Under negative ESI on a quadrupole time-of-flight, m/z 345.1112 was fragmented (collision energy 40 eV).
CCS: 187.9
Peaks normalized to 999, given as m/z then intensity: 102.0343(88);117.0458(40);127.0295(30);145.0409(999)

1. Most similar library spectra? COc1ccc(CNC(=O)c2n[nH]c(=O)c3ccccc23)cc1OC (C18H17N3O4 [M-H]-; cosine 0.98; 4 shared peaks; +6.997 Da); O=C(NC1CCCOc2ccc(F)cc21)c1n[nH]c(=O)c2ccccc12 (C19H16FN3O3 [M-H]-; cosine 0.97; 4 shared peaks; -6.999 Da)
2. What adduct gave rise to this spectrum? [M-H]-
3. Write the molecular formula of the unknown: C18H14N6O2
4. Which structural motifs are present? amide, benzene ring
5. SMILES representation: Cn1cnnc1-c1cccc(NC(=O)c2n[nH]c(=O)c3ccccc23)c1
6. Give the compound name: N-[3-(4-methyl-4H-1,2,4-triazol-3-yl)phenyl]-4-oxo-3,4-dihydrophthalazine-1-carboxamide
